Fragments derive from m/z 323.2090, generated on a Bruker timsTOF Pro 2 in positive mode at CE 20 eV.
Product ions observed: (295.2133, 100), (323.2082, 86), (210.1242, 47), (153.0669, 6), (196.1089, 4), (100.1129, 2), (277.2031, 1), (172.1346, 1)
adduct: [M+H]+
neutral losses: CO (carbon monoxide) to 295.2133
formula: C16H26N4O3
smiles: C(COC)n1ccc(C(=O)N2CCCNC(=O)C2CC(C)C)n1
